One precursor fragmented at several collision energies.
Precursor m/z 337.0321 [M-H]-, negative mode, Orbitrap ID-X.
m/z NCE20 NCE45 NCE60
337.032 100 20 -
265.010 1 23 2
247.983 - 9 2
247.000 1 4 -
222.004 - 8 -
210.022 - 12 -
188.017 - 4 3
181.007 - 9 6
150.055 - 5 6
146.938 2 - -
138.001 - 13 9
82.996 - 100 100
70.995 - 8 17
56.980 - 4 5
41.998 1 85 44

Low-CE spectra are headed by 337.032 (C14H13N2O4S2-); high-CE spectra are headed by 82.996 (C4H3S-).
1. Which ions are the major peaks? 265.010 C11H9N2O2S2-, 210.022 C9H8NO3S-, 138.001 C6H4NOS-, 82.996 C4H3S-, 41.998 CNO-
2. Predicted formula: C14H14N2O4S2
3. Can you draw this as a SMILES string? CCOC(=O)c1c(NC(=O)c2cccs2)sc(C(N)=O)c1C
